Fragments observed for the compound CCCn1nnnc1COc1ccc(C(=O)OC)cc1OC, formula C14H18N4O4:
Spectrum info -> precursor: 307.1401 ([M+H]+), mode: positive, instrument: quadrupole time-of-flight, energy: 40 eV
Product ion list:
strong (>30%): 180.042 167.071 151.039 149.024 85.051
medium (5-30%): 195.066 182.058 163.039 136.051 135.045 124.052 122.037
CCS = 173.6
